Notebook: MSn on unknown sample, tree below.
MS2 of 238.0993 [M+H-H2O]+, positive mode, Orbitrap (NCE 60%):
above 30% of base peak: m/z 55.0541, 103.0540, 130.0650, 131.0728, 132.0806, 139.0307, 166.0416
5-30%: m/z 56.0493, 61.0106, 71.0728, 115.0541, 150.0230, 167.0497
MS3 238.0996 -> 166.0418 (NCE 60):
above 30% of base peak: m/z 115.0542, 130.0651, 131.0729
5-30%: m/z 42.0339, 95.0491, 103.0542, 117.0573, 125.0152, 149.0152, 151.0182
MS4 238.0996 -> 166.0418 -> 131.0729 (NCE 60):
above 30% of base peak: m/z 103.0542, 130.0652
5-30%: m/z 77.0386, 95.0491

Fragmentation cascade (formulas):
C13H17ClNO+ -(C4H8O)-> C9H9ClN+ -(Cl)-> C9H9N+
FORMULA	C13H18ClNO2
NAME	hydroxybupropion
SMILES	CC(C)(CO)NC(C)C(=O)c1cccc(Cl)c1
